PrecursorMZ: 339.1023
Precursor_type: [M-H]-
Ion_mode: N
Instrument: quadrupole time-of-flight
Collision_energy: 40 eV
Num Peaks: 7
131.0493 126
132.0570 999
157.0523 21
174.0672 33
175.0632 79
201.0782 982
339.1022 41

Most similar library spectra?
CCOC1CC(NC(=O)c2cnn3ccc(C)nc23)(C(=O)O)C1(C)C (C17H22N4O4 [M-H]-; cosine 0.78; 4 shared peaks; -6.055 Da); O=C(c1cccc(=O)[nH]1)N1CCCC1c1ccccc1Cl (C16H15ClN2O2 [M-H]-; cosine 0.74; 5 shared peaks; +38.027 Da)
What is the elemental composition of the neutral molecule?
C18H17ClN4O
Fragment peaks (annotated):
201.0782 C10H9N4O-; 175.0632 C8H7N4O-; 174.0672 C9H8N3O-; 132.0570 C7H6N3-
Identify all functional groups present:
amide; benzene ring; pyridine; imidazole; aryl chloride
SMILES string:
Cc1nc2nccc(C(=O)NC3CC(c4ccc(Cl)cc4)C3)c2[nH]1
